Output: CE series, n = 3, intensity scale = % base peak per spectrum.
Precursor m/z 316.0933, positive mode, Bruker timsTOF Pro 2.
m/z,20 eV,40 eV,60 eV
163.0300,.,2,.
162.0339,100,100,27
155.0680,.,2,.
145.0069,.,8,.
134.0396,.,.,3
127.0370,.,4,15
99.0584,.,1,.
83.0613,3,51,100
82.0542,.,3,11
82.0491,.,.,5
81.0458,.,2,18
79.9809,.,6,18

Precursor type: [M+H]+
Main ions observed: 83.0613 C4H7N2+, 82.0542 C4H6N2+, 79.9809 H2NO2S+
Provide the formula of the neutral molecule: C13H15F2N3O2S
What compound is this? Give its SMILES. Cn1nccc1S(=O)(=O)NC(C)(C)c1ccc(F)c(F)c1
